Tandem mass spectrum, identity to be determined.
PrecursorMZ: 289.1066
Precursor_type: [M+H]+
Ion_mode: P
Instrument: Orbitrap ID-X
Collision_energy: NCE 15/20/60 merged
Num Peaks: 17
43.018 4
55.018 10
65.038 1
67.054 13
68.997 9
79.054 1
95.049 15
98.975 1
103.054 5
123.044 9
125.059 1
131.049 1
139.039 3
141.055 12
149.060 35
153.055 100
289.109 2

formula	C16H16O5
smiles	COc1cc(O)cc(O)c1CCC(=O)c1ccc(O)cc1
name	Loureirin D
reported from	Dracaena cochinchinensis
